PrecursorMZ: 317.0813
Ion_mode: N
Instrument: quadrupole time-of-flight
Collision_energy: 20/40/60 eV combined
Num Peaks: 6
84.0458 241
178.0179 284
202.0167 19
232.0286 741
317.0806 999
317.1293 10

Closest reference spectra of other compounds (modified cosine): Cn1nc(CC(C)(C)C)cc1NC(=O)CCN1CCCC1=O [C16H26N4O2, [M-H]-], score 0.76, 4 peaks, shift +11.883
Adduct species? [M-H]-
What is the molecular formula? C15H15ClN4O2
For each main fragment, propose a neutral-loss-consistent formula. 232.0286 C11H7ClN3O-, 178.0179 C8H5ClN3-, 84.0458 C4H6NO-
SMILES: O=C(CCN1CCCC1=O)Nc1ccc2cc(Cl)cnc2n1
